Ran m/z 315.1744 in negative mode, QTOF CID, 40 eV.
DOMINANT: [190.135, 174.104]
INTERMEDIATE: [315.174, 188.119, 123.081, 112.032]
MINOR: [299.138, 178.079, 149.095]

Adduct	[M-H]-
Formula	C16H21FN6
Fragments	190.135 C11H16N3-; 188.119 C11H14N3-; 178.079 C9H9FN3-; 174.104 C10H12N3-; 112.032 C4H3FN3-
Smiles	CC(C)c1n[nH]c(C2CN(c3cc(F)ncn3)CC2C2CC2)n1
